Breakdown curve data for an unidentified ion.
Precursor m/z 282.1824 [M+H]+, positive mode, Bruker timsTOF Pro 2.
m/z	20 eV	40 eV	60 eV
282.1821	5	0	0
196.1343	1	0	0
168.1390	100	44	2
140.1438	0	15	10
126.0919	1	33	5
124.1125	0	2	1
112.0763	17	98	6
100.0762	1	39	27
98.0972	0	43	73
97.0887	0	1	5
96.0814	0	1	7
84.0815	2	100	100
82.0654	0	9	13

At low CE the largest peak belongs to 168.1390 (C10H18NO+); by high CE, 84.0815 (C5H10N+) is largest.
FRAGMENTS: 168.1390 C10H18NO+; 140.1438 C9H18N+; 126.0919 C7H12NO+; 112.0763 C6H10NO+; 100.0762 C5H10NO+; 98.0972 C6H12N+; 84.0815 C5H10N+; 82.0654 C5H8N+
FORMULA: C14H23N3O3
SMILES: COCc1noc(C(CC(C)C)N2CCCCC2=O)n1
NAME: 1-{1-[3-(methoxymethyl)-1,2,4-oxadiazol-5-yl]-3-methylbutyl}piperidin-2-one
